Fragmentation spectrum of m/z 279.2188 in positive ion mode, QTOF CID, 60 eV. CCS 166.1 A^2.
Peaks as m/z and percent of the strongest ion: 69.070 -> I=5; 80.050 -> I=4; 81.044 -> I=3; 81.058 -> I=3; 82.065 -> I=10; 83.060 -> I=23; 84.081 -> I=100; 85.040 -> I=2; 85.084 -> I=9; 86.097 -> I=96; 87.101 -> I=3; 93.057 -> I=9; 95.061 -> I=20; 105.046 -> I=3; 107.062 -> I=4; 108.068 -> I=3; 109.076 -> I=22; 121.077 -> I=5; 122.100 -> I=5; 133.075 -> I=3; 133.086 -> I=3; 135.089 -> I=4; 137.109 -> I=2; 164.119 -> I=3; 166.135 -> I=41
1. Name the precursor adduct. [M+H]+
2. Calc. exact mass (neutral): 278.2107
3. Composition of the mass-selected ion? C15H27N4O+
4. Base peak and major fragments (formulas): 166.135 C9H16N3+; 109.076 C6H9N2+; 95.061 C5H7N2+; 93.057 C6H7N+; 86.097 C5H12N+; 84.081 C5H10N+; 83.060 C4H7N2+; 82.065 C5H8N+
5. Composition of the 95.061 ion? C5H7N2+
6. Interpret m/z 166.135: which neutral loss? C6H11NO
7. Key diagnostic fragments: 86.097 = leucine/isoleucine immonium; 84.081 = tetrahydropyridinium (piperidine type)
8. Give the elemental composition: C15H26N4O
9. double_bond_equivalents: 5
10. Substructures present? amide; primary amine; piperidine; pyrazole
11. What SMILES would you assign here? Cn1nccc1C1CCN(C(=O)C(N)C(C)CC)CC1
12. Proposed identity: 2-amino-3-methyl-1-[4-(1-methyl-1H-pyrazol-5-yl)piperidin-1-yl]pentan-1-one
